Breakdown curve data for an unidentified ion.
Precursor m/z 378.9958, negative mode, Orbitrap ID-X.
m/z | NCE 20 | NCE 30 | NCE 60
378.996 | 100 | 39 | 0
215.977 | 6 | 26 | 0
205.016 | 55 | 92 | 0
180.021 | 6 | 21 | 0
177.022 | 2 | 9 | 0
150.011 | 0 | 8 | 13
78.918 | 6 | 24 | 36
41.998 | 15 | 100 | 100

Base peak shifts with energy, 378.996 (C15H13BrClN4O-) first, then 41.998 (CNO-) at the top of the ramp.
Which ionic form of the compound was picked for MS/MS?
[M-H]-
Formula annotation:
C15H14BrClN4O
Tentative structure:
Cc1c(Br)c(C(=O)NCc2cc3cc(Cl)ccc3[nH]2)nn1C
Identity:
4-bromo-N-[(5-chloro-1H-indol-2-yl)methyl]-1,5-dimethyl-1H-pyrazole-3-carboxamide
